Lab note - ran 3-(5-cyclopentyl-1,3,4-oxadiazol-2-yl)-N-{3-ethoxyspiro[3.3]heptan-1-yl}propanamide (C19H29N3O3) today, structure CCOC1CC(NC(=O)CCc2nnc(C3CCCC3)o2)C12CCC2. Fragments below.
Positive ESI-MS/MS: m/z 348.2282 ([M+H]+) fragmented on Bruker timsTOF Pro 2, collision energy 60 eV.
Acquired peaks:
67.0551 <20>; 77.0395 <100>; 91.0550 <70>; 93.0707 <15>; 94.0656 <16>; 100.0400 <22>; 125.0351 <21>; 139.0870 <21>
CCS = 197.9
